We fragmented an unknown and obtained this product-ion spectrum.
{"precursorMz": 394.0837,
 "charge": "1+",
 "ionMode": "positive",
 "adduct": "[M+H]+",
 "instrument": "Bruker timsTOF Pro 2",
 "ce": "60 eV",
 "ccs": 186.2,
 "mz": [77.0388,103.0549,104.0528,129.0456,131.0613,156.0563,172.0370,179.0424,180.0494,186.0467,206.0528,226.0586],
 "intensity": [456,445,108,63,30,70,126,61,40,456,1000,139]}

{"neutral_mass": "393.0759", "formula": "C18H14F3N3O2S", "rdbe": "12", "smiles": "C=Cc1ccc(S(=O)(=O)Nc2cnn(-c3ccccc3)c2C(F)(F)F)cc1", "name": "4-ethenyl-N-[1-phenyl-5-(trifluoromethyl)-1H-pyrazol-4-yl]benzene-1-sulfonamide"}
